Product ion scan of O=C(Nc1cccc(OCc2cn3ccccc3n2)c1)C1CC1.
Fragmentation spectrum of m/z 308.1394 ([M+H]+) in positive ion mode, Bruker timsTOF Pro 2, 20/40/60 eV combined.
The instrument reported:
   Product m/z        rel_int     annotation
============================================
        78.035              6         C5H4N+
       105.045             29
       131.061            100        C8H7N2+
       240.114              9     C14H14N3O+
       290.130              4     C18H16N3O+
       308.140             51    C18H18N3O2+
CCS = 169.4
